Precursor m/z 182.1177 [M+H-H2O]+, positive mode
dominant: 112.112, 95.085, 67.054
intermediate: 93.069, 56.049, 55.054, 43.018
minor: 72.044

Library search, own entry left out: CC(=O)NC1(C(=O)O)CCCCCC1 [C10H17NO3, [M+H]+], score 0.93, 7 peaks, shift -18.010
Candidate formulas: C10H17NO3 (+0.7 ppm)
Empirical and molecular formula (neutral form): C10H17NO3
Seeing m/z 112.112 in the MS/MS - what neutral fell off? C3H2O2
Assign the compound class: Organic acids and derivatives / Carboxylic acids and derivatives
Suggested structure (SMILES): CC(=O)NC1(C(=O)O)CCC(C)CC1
Instrument: Orbitrap ID-X
Which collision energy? 60% (normalized)
